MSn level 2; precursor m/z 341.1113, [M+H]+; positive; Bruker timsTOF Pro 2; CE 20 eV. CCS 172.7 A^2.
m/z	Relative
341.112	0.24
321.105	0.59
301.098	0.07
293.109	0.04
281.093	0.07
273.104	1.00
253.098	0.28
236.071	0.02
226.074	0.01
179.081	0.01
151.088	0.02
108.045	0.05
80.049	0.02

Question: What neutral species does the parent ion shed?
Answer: FH (hydrogen fluoride) to 321.105
Question: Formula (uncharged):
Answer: C16H15F3N2O3
Question: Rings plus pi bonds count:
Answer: 9
Question: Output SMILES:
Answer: CC(Oc1ccccc1C(F)(F)F)C(=O)NCc1ccnc(O)c1
